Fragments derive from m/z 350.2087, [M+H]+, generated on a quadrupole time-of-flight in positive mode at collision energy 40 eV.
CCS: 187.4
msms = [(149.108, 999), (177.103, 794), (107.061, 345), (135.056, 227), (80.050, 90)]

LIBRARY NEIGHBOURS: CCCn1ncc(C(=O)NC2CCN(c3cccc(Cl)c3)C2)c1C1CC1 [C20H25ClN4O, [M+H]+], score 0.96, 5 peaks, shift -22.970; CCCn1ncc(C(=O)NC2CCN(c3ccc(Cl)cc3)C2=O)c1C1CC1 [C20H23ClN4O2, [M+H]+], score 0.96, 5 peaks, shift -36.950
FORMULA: C18H27N3O4
PRECURSOR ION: C18H28N3O4+
FRAGMENTS: 177.103 C10H13N2O+, 149.108 C9H13N2+, 135.056 C7H7N2O+, 107.061 C6H7N2+, 80.050 C5H6N+
GROUPS: carboxylic acid, amide, pyrazole
SMILES: CCCn1ncc(C(=O)NCC(C(=O)O)C2CCOCC2)c1C1CC1
NAME: 3-[(5-cyclopropyl-1-propyl-1H-pyrazol-4-yl)formamido]-2-(oxan-4-yl)propanoic acid
